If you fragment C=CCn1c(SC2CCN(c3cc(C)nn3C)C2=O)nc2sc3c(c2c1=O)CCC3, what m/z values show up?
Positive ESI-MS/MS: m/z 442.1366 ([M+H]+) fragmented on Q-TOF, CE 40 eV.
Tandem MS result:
pk 124.0876 89 [C6H10N3+]
pk 150.1033 42 [C8H12N3+]
pk 164.1195 11
pk 178.0983 84 [C9H12N3O+]
pk 210.0704 100 [C9H12N3OS+]
pk 218.1296 10
pk 231.0594 28 [C12H11N2OS+]
pk 233.0752 10 [C12H13N2OS+]
pk 249.0158 9 [C11H9N2OS2+]
pk 250.1017 9
pk 265.0469 7 [C12H13N2OS2+]
pk 277.0109 17
pk 290.0194 13
pk 331.0575 11 [C16H15N2O2S2+]
pk 368.1186 20
pk 442.1373 8 [C21H24N5O2S2+]
Ion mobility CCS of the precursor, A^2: 204.8
